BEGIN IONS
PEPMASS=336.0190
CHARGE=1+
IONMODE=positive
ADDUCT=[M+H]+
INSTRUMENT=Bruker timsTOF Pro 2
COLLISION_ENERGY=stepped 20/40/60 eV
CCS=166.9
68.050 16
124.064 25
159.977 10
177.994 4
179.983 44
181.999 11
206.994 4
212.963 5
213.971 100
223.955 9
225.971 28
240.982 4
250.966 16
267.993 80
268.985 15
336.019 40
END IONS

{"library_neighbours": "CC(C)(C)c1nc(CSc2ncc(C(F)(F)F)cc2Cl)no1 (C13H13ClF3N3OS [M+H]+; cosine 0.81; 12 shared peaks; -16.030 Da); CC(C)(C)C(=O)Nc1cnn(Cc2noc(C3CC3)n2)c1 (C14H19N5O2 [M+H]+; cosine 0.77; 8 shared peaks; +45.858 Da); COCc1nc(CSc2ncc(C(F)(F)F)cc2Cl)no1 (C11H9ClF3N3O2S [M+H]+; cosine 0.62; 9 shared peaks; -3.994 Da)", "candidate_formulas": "C15H11ClNO4P (+0.9 ppm), C10H8F3N5OS2 (-1.5 ppm), C11H10FNO8S (+1.8 ppm), C10H9NO12 (-2.2 ppm), C12H9ClF3N3OS (+3.1 ppm); 100 CHNOPSFCl formulas within 10 ppm", "formula": "C12H9ClF3N3OS", "rdbe": "8", "smiles": "FC(F)(F)c1cnc(SCc2noc(C3CC3)n2)c(Cl)c1", "name": "3-chloro-2-{[(5-cyclopropyl-1,2,4-oxadiazol-3-yl)methyl]sulfanyl}-5-(trifluoromethyl)pyridine"}
